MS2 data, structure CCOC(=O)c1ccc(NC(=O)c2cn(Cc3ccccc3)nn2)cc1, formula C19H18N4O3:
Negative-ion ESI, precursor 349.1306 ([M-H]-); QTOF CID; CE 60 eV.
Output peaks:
over 30%: 91.043 135.033
5 to 30%: 92.051 115.042 130.030 143.037 143.062 144.045 156.032 157.041 164.073 201.028
